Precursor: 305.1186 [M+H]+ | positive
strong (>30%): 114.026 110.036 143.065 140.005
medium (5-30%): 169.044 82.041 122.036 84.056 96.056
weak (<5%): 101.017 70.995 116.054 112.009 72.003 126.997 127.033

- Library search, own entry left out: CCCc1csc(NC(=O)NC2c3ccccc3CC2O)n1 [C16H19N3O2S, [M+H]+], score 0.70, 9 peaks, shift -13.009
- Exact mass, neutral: 304.1106
- Which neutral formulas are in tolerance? C13H16N6OS (+2.3 ppm), C11H18FN4O3P (+4.2 ppm), C18H18F2S (+5.2 ppm), C17H20O3S (-6.6 ppm), C8H22FN4O3PS (-6.9 ppm); 49 CHNOPSFCl formulas within 10 ppm
- Based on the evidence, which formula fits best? C13H16N6OS
- Fragment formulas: 169.044 C7H9N2OS+, 143.065 C6H11N2S+, 114.026 C4H6N2S+, 110.036 C4H4N3O+, 82.041 C3H4N3+
- Predicted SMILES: CCCc1csc(NC(=O)Nc2ccn(CCC#N)n2)n1
- Instrument: Bruker timsTOF Pro 2
- CE: 60 eV
- CCS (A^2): 166.8
